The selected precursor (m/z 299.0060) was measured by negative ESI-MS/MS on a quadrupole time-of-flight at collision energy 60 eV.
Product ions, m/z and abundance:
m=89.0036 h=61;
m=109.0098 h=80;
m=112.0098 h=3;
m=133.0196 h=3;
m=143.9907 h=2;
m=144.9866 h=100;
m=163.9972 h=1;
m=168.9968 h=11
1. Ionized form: [M-H]-
2. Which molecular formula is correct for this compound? C12H10ClFN2O2S
3. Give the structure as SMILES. Cc1ncsc1NC(=O)COc1ccc(F)c(Cl)c1
